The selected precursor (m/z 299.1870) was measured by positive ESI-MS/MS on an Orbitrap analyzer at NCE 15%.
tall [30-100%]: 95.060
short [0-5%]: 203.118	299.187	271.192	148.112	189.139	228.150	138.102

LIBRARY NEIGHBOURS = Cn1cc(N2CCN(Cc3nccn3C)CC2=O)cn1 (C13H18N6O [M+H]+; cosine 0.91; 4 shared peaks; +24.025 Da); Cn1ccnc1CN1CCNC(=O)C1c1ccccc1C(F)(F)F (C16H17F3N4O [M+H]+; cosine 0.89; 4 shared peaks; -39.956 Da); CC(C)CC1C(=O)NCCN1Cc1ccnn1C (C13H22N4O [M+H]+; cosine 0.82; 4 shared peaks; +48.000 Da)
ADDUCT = [M+H]+
FORMULA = C17H22N4O
SMILES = Cn1cc(CN2CCCNC(=O)C2Cc2ccccc2)cn1
